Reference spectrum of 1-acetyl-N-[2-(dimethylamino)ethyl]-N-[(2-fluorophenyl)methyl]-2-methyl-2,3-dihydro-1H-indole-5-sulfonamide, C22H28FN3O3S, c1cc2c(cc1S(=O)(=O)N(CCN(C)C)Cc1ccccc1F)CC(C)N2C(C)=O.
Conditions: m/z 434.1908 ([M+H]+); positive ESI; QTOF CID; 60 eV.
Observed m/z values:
STRONG: m/z 72.0808 / 109.0450 / 148.0763 / 174.0916
MEDIUM: m/z 83.0292 / 117.0573 / 132.0810 / 146.0968
WEAK: m/z 70.0652 / 105.0701 / 131.0734 / 226.1028
CCS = 204.4
